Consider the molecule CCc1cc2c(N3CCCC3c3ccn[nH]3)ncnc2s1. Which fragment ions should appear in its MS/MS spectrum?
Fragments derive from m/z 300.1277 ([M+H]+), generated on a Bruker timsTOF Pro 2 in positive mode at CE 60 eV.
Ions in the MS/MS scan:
+++ 30-100%: 77.039 81.046 [C4H5N2+] 94.066 [C6H8N+] 121.077 [C7H9N2+] 148.010 [C7H4N2S+] 150.025 [C7H6N2S+] 163.033 [C8H7N2S+] 164.040 [C8H8N2S+] 165.038 [C7H7N3S+] 192.060 [C9H10N3S+]
++ 5-30%: 80.050 [C5H6N+] 93.058 [C6H7N+] 104.050 [C7H6N+] 106.053 [C6H6N2+] 119.061 [C7H7N2+] 122.006 149.017 [C7H5N2S+] 177.036 [C8H7N3S+] 180.059 [C8H10N3S+]
Ion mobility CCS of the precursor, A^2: 167.3
